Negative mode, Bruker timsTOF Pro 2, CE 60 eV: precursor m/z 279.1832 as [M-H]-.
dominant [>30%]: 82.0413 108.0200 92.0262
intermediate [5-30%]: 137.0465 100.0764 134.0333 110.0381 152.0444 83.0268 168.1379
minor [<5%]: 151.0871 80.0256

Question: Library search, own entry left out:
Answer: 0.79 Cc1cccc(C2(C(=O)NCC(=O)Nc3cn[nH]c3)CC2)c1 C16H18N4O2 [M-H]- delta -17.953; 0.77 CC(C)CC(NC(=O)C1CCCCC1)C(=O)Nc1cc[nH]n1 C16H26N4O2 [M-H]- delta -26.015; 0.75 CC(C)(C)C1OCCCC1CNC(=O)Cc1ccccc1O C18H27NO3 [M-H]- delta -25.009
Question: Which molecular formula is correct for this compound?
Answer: C14H24N4O2
Question: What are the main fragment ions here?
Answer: 137.0465 C5H5N4O-; 108.0200 C4H2N3O-; 100.0764 C5H10NO-; 92.0262 C4H2N3-; 82.0413 C3H4N3-
Question: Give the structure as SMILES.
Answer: CC(C)CC(NC(=O)C(C)(C)C)C(=O)Nc1cn[nH]c1
